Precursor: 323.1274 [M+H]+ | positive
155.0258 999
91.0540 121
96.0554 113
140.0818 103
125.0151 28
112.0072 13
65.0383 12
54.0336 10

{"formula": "C15H19ClN4O2", "precursor_ion": "C15H20ClN4O2+", "smiles": "COc1ccc(CNCc2nnc3n2CCOCC3)c(Cl)c1", "instrument": "Orbitrap ID-X", "collision_energy": "NCE 60"}
